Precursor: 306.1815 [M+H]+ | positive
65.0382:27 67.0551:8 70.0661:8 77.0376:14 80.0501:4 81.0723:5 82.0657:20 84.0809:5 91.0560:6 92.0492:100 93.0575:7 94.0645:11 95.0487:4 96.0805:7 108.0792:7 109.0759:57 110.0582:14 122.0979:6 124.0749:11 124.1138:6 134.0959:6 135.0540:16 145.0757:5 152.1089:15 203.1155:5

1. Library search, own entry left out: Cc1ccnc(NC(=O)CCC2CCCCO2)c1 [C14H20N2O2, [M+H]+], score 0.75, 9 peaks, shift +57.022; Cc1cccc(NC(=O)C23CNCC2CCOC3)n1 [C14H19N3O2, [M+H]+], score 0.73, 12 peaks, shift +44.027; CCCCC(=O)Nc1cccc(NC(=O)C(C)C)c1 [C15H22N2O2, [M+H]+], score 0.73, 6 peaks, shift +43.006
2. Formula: C16H23N3O3
3. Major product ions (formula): 135.0540 C7H7N2O+; 110.0582 C6H8NO+; 109.0759 C6H9N2+; 94.0645 C6H8N+; 92.0492 C6H6N+; 82.0657 C5H8N+; 77.0376 C6H5+; 65.0382 C5H5+
4. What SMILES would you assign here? CCC(C(=O)O)N1CCC(C(=O)Nc2ccc(C)cn2)CC1
5. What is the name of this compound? 2-{4-[(5-methylpyridin-2-yl)carbamoyl]piperidin-1-yl}butanoic acid
6. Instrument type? Bruker timsTOF Pro 2
7. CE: 60 eV
8. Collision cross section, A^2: 177.5
